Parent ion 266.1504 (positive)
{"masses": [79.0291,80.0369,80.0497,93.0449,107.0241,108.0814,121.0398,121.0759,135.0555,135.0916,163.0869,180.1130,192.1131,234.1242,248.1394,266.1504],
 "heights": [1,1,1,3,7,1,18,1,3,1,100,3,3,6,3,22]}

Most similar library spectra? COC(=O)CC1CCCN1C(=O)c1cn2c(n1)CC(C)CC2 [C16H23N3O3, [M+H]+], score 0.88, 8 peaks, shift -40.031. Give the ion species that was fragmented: [M+H]+. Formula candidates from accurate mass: C13H19N3O3 (+1.8 ppm), C11H21F2N3S (+2.6 ppm), C7H20N7O2P (+5.7 ppm); 10 CHNOPSFCl formulas within 10 ppm. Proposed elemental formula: C13H19N3O3. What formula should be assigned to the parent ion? C13H20N3O3+. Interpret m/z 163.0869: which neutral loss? C4H9NO2. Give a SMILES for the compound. COC(=O)CCNC(=O)c1cn2c(n1)CC(C)CC2. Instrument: Bruker timsTOF Pro 2. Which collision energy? 20/40/60 eV combined. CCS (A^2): 165.6.
